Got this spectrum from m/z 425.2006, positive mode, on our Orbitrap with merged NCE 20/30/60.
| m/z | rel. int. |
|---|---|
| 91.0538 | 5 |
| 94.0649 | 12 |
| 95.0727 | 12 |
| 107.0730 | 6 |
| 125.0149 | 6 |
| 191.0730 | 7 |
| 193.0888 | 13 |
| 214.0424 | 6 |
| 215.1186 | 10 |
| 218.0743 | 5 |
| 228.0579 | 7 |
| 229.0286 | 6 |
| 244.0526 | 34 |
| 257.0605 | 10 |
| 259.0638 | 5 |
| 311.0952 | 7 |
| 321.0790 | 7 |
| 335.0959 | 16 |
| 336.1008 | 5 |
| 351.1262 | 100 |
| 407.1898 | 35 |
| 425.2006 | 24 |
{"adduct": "[M+H]+", "formula": "C25H29ClN2O2", "precursor_ion": "C25H30ClN2O2+", "fragments": "407.1898 C25H28ClN2O+; 351.1262 C21H20ClN2O+; 335.0959 C20H16ClN2O+; 244.0526 C14H11ClNO+; 215.1186 C13H15N2O+", "neutral_losses": "H2O (water) to 407.1898", "rdbe": "12", "name": "Cav 2.2 blocker 1", "smiles": "COc1ccccc1-n1nc(C2CC(C)(C)OC(C)(C)C2)cc1-c1ccc(Cl)cc1"}
